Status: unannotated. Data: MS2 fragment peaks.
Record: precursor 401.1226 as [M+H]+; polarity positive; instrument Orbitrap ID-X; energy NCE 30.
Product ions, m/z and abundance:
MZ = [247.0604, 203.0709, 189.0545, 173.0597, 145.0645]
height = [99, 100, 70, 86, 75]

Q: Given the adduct [M+H]+, what is the neutral mass? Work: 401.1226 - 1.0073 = 400.1153 Da.
Formula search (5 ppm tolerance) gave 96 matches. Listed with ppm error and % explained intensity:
C19H22F2O5S -0.7 ppm, 100%
C15H13FN10O3 -0.7 ppm, 100%
C16H21ClN4O6 +0.9 ppm, 100%
C21H20O8 -1.2 ppm, 100%
C17H16F4N4O3 -1.3 ppm, 100%
Result: C21H20O8 (-1.2 ppm, RDBE 12). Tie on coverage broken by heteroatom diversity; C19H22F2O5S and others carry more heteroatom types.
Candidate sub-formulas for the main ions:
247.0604 C13H11O5+, loss of C8H10O3
203.0709 C12H11O3+, loss of C9H10O5
189.0545 C11H9O3+, loss of C10H12O5
173.0597 C11H9O2+, loss of C10H12O6
145.0645 C10H9O+, loss of C11H12O7
So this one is 4-hydroxy-9-(4-hydroxy-3,5-dimethoxy-phenyl)-5a,6,8a,9-tetrahydro-5H-isobenzofuro[6,5-f][1,3]benzodioxol-8-one, C21H20O8, with SMILES COc1cc(C2c3cc4c(c(O)c3CC3COC(=O)C32)OCO4)cc(OC)c1O.
Natural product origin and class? Shikimates and Phenylpropanoids / Lignans / Arylnaphthalene and aryltetralin lignans
Which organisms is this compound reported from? Podophyllum peltatum, Sinopodophyllum hexandrum, Linum flavum and others
